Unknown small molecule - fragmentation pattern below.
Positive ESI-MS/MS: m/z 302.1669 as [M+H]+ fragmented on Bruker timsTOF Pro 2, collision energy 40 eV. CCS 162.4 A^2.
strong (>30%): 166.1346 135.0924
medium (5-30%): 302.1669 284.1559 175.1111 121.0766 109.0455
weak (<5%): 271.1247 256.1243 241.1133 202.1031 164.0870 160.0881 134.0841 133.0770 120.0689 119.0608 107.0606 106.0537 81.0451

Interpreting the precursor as [M+H]+ gives M = 302.1669 - 1.0073, i.e. 301.1596 Da.
Taking C17H20FN3O from the 21 candidates at 10 ppm (+1.9 ppm error, RDBE 9).
What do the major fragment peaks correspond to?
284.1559 C17H19FN3+, loss of water (H2O)
271.1247 C16H16FN2O+, loss of methylamine (CH5N)
109.0455 C7H6F+, loss of C10H15N3O; fluorobenzyl
107.0606 C6H7N2+, loss of C11H14FNO
81.0451 C4H5N2+, loss of C13H16FNO
Give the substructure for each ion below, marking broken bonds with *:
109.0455 *Cc1cccc(F)c1
107.0606 *CCn1ccnc1C*
Formula C17H20FN3O - structure CN(CC1CCn2ccnc2C1)C(=O)Cc1cccc(F)c1.
